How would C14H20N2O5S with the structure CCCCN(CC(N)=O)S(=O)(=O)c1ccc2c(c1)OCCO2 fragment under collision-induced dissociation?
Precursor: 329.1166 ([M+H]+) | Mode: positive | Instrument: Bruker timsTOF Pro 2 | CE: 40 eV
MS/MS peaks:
| m/z | rel. int. |
|---|---|
| 107.014 | 32 |
| 135.045 | 100 |
| 151.040 | 14 |
| 163.051 | 8 |
| 199.007 | 16 |
